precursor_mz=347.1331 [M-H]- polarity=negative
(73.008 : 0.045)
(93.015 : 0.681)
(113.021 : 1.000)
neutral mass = 348.1398
candidate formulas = C17H18F2N4O2 (+1.7 ppm), C10H23F3N6S2 (+7.5 ppm), C14H28ClF2O3P (-8.3 ppm), C22H18F2N2 (-9.8 ppm); 75 CHNOPSFCl formulas within 10 ppm
formula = C17H18F2N4O2
groups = amide; lactam; benzene ring; pyrazole; aryl fluoride
smiles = CN1C(=O)CCC(NC(=O)c2c(F)cccc2F)C1c1ccnn1C
instrument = Bruker timsTOF Pro 2
collision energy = 40 eV
ccs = 179.1
